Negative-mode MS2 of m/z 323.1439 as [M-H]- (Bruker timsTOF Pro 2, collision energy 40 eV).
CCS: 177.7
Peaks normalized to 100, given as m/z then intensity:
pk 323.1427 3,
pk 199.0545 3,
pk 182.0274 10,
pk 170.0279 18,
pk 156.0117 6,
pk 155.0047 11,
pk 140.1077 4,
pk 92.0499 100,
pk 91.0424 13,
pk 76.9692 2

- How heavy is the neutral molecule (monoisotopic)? 324.1508
- Precursor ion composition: C16H23N2O3S-
- Peak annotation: 182.0274 C8H8NO2S-, 170.0279 C7H8NO2S-, 156.0117 C6H6NO2S-, 155.0047 C6H5NO2S-, 140.1077 C8H14NO-, 92.0499 C6H6N-, 91.0424 C6H5N-
- How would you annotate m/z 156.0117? C6H6NO2S-
- The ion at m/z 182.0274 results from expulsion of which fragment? C8H15NO
- What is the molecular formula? C16H24N2O3S
- RDBE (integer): 6
- What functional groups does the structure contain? amide; aniline nitrogen; sulfonamide; benzene ring
- In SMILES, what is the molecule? CC1CCCC(C(=O)NCCS(=O)(=O)Nc2ccccc2)C1
